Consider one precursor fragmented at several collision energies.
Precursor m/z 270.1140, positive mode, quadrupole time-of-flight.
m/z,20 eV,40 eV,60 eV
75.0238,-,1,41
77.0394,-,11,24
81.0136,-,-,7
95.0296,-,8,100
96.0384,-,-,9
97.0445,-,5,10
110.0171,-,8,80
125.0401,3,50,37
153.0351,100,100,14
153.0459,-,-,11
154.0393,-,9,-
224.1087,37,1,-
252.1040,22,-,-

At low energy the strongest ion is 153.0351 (C8H6FO2+), but at high energy 95.0296 (C6H4F+) outgrows it.
Adduct	[M+H]+
Fragments	252.1040 C13H15FNO3+, 224.1087 C12H15FNO2+, 153.0351 C8H6FO2+, 125.0401 C7H6FO+, 110.0171 C6H3FO+, 97.0445 C6H6F+, 95.0296 C6H4F+
Formula	C13H16FNO4
Smiles	COc1cc(C(=O)NCC(C)(C)C(=O)O)ccc1F
